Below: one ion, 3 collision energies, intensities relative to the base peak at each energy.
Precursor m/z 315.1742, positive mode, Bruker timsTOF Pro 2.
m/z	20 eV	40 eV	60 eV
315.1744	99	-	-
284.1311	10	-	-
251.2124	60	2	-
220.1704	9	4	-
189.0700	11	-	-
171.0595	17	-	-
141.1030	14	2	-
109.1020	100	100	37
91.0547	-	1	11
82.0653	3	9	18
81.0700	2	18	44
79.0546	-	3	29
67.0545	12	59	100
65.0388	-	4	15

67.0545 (C5H7+) becomes the base peak at high energy, while 109.1020 (C8H13+) holds that role at low energy.
Q: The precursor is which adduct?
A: [M+H]+
Q: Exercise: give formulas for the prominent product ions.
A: 171.0595 C7H11N2OS+; 141.1030 C7H13N2O+; 109.1020 C8H13+; 82.0653 C5H8N+; 81.0700 C6H9+; 79.0546 C6H7+; 67.0545 C5H7+; 65.0388 C5H5+
Q: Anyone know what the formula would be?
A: C15H26N2O3S
Q: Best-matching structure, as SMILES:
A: CNC(=O)C1CCN(S(=O)(=O)CC23CCC(CC2)C3)CC1
